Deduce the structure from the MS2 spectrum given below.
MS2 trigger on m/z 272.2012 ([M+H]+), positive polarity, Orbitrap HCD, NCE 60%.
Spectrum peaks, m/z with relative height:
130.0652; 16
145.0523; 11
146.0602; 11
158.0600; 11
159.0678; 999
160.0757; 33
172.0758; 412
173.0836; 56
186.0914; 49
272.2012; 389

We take [M+H]+, so the intact neutral weighs 272.2012 - 1.0073 = 271.1939 Da.
Considering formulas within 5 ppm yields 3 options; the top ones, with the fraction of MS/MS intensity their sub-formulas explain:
C18H25NO +1.1 ppm, 100%
C8H23F2N7O +2.6 ppm, 32%
C15H26FNO2 -3.1 ppm, 0%
Scoring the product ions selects C18H25NO (mass error +1.1 ppm, RDBE 7).
Going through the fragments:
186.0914 C12H12NO+, loss of C6H14
173.0836 C11H11NO+, loss of C7H15
172.0758 C11H10NO+, loss of C7H16
160.0757 C10H10NO+, loss of C8H16
159.0678 C10H9NO+, loss of C8H17
Give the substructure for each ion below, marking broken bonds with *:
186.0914 *CCCc1cc(=O)c2ccccc2[nH]1
173.0836 *CCc1cc(=O)c2ccccc2[nH]1
172.0758 *CCc1cc(=O)c2ccccc2[nH]1
160.0757 *Cc1cc(=O)c2ccccc2[nH]1
Likely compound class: Organoheterocyclic compounds > Quinolines and derivatives
Name: 2-Nonylquinolin-4(1h)-One; Formula: C18H25NO; SMILES: CCCCCCCCCc1cc(=O)c2ccccc2[nH]1
